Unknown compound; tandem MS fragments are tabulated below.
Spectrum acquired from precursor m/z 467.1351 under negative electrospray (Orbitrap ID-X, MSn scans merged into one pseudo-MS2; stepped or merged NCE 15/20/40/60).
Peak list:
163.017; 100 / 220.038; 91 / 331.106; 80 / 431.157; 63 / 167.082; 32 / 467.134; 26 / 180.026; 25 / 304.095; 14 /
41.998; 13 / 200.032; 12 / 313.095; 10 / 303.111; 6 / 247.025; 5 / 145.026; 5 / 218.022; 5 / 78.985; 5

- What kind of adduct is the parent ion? [M+Cl]-
- Composition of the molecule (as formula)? C20H24F4N2O4
- Please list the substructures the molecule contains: amide, ketone, carbamate, benzene ring, piperidine, trifluoromethyl, aryl fluoride
- Structure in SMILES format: CC(C)(C)OC(=O)N1CCC(C(=O)NCC(=O)c2ccc(F)c(C(F)(F)F)c2)CC1
